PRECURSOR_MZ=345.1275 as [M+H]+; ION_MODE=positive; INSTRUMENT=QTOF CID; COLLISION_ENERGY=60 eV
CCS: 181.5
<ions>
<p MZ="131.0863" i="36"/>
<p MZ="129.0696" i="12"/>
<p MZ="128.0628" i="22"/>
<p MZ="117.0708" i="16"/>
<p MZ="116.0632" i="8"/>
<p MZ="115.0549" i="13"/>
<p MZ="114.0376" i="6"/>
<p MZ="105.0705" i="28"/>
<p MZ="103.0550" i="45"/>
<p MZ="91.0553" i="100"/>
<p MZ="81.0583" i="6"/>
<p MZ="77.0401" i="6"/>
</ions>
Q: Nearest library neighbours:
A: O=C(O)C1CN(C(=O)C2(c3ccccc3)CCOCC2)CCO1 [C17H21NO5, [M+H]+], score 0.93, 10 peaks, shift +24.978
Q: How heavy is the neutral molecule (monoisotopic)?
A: 344.1195
Q: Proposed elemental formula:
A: C18H20N2O3S
Q: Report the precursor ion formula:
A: C18H21N2O3S+
Q: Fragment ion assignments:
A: 131.0863 C10H11+, 128.0628 C10H8+, 105.0705 C8H9+, 103.0550 C8H7+, 91.0553 C7H7+
Q: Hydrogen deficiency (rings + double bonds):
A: 10
Q: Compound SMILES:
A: Cc1sc(C(N)=O)cc1NC(=O)C1(c2ccccc2)CCOCC1
